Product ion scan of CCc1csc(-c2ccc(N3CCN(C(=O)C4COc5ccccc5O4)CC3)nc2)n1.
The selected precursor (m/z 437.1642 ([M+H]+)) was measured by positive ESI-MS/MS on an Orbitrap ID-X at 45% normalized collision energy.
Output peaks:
98.0596(36) (C5H8NO+)
107.0486(9) (C7H7O+)
135.0435(55) (C8H7O2+)
205.0663(7)
206.0782(11)
218.0741(16) (C11H12N3S+)
232.0897(100) (C12H14N3S+)
273.1162(9) (C14H17N4S+)
275.1318(89) (C14H19N4S+)
286.1004(5) (C15H16N3OS+)
329.1426(35) (C17H21N4OS+)
437.1638(6) (C23H25N4O3S+)
